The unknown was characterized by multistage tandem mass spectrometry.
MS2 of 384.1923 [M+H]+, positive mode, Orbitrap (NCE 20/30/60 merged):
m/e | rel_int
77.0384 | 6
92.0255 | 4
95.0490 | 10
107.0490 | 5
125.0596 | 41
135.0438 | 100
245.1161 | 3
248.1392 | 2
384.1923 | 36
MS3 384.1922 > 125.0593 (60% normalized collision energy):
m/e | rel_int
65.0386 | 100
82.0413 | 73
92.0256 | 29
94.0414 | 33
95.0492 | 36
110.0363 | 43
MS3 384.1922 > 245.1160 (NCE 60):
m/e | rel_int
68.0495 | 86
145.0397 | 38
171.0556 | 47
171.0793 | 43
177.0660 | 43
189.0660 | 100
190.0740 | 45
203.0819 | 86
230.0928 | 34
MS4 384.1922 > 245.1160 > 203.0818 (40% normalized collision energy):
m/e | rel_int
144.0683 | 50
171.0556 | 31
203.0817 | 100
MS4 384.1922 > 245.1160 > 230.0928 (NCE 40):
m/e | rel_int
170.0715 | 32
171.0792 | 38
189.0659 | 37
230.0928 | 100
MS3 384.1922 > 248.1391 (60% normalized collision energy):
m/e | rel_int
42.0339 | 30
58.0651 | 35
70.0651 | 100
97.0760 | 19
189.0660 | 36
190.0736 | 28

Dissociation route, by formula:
C21H26N3O4+ -(C8H11O2)-> C13H15N3O2+ -(C2H4N)-> C11H11N2O2+
C21H26N3O4+ -(C8H11O2)-> C13H15N3O2+ -(CH3)-> C12H12N3O2+
C21H26N3O4+ -(C8H8O2)-> C13H18N3O2+
{"formula": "C21H25N3O4", "class": "Benzenoids > Benzene and substituted derivatives > Anilides", "smiles": "CN1CCN(c2ccc(C(=O)OC)cc2NC(=O)c2cccc(OC)c2)CC1", "name": "Methyl 3-)(3-methoxybenzoyl)amino(-4-(4-methylpiperazin-1-yl)benzoate"}
